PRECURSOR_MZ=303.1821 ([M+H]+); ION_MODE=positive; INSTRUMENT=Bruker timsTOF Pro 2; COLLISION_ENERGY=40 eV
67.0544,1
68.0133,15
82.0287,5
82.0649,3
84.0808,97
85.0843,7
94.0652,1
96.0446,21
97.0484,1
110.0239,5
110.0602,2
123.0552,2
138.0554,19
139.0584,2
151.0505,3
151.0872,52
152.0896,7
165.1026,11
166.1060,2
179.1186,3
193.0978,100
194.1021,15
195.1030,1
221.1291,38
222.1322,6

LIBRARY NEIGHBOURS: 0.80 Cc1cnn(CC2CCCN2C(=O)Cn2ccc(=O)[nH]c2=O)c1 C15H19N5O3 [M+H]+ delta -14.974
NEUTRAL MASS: 302.1743
CANDIDATE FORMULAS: C11H25F3N4S (-1.3 ppm), C16H22N4O2 (+1.8 ppm), C13H23FN4O3 (-2.0 ppm), C10H24F2N4O4 (-5.8 ppm), C13H26N4O2S (-9.3 ppm); 16 CHNOPSFCl formulas within 10 ppm
FORMULA: C16H22N4O2
PRECURSOR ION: C16H23N4O2+
FRAGMENTS: 193.0978 C10H13N2O2+; 151.0872 C8H11N2O+; 84.0808 C5H10N+
SMILES: CCc1noc(C)c1C(=O)N1CCCC1Cn1cc(C)cn1
